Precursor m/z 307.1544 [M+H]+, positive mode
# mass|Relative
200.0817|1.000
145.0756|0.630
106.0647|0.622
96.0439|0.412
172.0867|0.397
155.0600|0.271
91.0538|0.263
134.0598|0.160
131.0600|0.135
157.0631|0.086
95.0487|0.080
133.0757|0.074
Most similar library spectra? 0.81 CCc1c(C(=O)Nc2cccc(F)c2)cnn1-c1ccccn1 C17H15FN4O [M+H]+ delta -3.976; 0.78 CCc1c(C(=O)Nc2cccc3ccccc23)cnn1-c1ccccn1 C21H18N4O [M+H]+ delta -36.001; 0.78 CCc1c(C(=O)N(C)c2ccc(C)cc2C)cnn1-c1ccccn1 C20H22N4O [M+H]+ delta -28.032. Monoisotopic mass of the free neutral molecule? 306.1481. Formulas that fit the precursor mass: C10H22N6O3S (-0.9 ppm), C18H26S2 (-1.5 ppm), C11H15FN10 (+2.0 ppm), C18H18N4O (-3.1 ppm); 14 CHNOPSFCl formulas within 5 ppm. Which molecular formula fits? C18H18N4O. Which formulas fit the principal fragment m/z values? 200.0817 C11H10N3O+, 172.0867 C10H10N3+, 157.0631 C9H7N3+, 155.0600 C10H7N2+, 134.0598 C8H8NO+, 106.0647 C7H8N+, 91.0538 C7H7+. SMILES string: c1ccccc1N(C)C(=O)c1cnn(-c2ccccn2)c1CC. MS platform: Orbitrap ID-X. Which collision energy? NCE 60%.
